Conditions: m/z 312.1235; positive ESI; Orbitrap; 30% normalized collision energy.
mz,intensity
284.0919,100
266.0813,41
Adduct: [M+H]+
Formula: C18H17NO4
Fragments: 284.0919 C16H14NO4+, 266.0813 C16H12NO3+
Groups: ester, ketone, benzene ring, pyridine
Smiles: C1CCC(=O)c2cc(C(=O)OCC)c(=O)n(-c3ccccc3)c21
